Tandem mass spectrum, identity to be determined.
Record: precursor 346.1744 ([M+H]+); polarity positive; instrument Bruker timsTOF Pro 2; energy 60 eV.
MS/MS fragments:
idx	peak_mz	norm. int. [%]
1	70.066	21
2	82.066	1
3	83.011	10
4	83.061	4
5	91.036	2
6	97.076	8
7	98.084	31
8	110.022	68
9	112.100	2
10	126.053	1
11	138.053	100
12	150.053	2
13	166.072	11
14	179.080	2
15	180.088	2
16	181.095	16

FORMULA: C16H22F3N3O2
SMILES: COc1ccccc1NC(=O)CCN1CCN(CC(F)(F)F)CC1
NAME: N-(2-methoxyphenyl)-3-[4-(2,2,2-trifluoroethyl)piperazin-1-yl]propanamide
